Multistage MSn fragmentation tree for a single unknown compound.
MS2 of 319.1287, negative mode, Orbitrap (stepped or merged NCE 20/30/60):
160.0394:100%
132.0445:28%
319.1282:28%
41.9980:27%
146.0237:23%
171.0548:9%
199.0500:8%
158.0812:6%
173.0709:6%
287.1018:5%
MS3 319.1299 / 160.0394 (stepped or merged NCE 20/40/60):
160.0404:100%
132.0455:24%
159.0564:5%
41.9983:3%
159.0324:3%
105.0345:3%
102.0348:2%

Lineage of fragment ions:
C16H19N2O5-, minus C7H13NO3 gives C9H6NO2-
- Which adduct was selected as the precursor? [M-H]-
- Deduce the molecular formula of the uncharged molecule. C16H20N2O5
- Propose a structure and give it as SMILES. COCCC(C)(O)CNC(=O)CN1C(=O)c2ccccc2C1=O
